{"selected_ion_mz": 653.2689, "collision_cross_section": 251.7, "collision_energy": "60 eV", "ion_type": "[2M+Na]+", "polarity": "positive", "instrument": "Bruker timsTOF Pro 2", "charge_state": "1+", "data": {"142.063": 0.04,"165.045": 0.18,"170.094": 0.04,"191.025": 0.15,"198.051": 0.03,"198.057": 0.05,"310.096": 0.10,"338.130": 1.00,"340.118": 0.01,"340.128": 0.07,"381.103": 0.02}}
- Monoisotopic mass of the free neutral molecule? 315.1405
- Chemical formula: C17H21N3OS
- Fragment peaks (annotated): 338.130 C17H21N3NaOS+; 191.025 C7H8N2NaOS+; 170.094 C10H13NNa+; 165.045 C6H10N2NaS+; 142.063 C8H9NNa+
- Structure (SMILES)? Cc1nc(C(C)NC(=O)NC2(c3ccccc3)CCC2)cs1
